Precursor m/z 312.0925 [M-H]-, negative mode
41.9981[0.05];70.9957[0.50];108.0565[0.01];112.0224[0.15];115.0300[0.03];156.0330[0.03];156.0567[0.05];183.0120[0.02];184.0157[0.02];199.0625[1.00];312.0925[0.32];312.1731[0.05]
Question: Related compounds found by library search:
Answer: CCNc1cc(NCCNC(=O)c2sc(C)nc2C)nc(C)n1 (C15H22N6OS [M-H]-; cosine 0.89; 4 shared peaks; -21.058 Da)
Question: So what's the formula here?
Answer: C15H15N5OS
Question: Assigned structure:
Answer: Cc1nc(-c2cccc(NC(=O)c3sc(C)nc3C)c2)n[nH]1
Question: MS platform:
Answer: Orbitrap ID-X
Question: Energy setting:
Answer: NCE 20/30/60 merged
